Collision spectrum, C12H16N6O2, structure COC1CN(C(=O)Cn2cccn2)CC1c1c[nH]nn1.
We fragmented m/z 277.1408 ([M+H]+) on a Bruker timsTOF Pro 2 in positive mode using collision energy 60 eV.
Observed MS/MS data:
peak_mz = 77.039 | y = 4; peak_mz = 78.034 | y = 6; peak_mz = 79.043 | y = 7; peak_mz = 80.050 | y = 70; peak_mz = 81.047 | y = 100; peak_mz = 92.050 | y = 15; peak_mz = 93.059 | y = 12; peak_mz = 94.029 | y = 6; peak_mz = 94.066 | y = 11; peak_mz = 95.061 | y = 6;
peak_mz = 104.051 | y = 13; peak_mz = 106.054 | y = 5; peak_mz = 107.061 | y = 52; peak_mz = 119.061 | y = 17; peak_mz = 121.077 | y = 5; peak_mz = 131.061 | y = 8
Ion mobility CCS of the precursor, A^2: 158.6
